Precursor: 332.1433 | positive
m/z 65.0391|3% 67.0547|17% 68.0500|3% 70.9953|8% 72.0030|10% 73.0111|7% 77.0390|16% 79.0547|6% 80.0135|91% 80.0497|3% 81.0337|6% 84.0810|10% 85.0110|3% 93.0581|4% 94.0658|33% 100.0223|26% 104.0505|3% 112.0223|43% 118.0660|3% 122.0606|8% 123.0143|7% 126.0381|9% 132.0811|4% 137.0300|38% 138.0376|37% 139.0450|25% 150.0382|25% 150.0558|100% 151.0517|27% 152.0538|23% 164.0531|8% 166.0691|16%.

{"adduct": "[M+H]+", "candidate_formulas": "C17H21N3O2S (+1.7 ppm), C16H26ClNO2S (-3.8 ppm), C10H18FN9OS (+6.4 ppm); 53 CHNOPSFCl formulas within 10 ppm", "formula": "C17H21N3O2S", "rdbe": "9", "smiles": "C1CCCC(c2nc(C)cs2)N1C(=O)c1onc2c1CCCC2", "name": "3-[2-(4-methyl-1,3-thiazol-2-yl)piperidine-1-carbonyl]-4,5,6,7-tetrahydro-2,1-benzoxazole", "instrument": "Bruker timsTOF Pro 2", "collision_energy": "60 eV", "ccs": "179.0"}
